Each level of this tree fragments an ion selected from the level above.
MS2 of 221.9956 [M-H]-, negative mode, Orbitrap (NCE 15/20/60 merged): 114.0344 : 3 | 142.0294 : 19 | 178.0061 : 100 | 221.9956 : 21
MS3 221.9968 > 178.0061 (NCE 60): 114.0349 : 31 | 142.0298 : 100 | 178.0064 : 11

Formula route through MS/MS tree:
C10H5ClNO3- -(CO2)-> C9H5ClNO-
Neutral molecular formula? C10H6ClNO3. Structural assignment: c1(C(=O)O)cc(=O)c2ccc(Cl)cc2[nH]1. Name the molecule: 7-Chlorokynurenic acid.
